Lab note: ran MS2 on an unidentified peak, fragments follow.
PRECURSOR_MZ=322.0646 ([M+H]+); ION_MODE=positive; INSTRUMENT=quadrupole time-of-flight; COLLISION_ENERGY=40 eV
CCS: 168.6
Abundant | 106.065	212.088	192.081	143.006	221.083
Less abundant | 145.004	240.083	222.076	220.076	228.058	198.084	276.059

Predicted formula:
C16H13ClFNO3
What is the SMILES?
O=C(O)Cc1cccc(NC(=O)Cc2c(F)cccc2Cl)c1
What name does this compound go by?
2-{3-[2-(2-chloro-6-fluorophenyl)acetamido]phenyl}acetic acid
